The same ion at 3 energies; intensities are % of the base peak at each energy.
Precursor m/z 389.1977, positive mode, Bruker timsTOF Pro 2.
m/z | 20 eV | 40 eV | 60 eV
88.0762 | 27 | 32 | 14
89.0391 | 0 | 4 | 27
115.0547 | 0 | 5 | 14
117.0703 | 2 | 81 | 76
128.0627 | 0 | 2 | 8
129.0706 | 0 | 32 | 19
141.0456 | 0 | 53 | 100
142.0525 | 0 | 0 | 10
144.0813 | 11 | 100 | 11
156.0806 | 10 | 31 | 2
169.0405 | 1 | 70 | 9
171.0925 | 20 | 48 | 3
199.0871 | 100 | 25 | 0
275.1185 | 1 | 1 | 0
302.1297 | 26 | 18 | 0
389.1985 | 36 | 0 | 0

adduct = [M+H]+
formula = C23H24N4O2
smiles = Cc1ccc(C(CNc2oc(-c3ccccc3)nc2C#N)N2CCOCC2)cc1
name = 5-{[2-(4-methylphenyl)-2-(morpholin-4-yl)ethyl]amino}-2-phenyl-1,3-oxazole-4-carbonitrile
